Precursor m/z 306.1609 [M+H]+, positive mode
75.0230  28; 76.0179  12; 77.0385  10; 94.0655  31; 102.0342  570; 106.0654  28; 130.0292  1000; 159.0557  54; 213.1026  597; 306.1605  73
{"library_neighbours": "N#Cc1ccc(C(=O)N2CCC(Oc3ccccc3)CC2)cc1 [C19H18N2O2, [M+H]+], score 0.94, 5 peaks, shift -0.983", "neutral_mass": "305.1528", "formula": "C19H19N3O", "smiles": "C1CN(C(=O)c2ccc(C#N)cc2)CCC1Nc1ccccc1", "instrument": "Bruker timsTOF Pro 2", "collision_energy": "20/40/60 eV combined", "ccs": "177.5"}
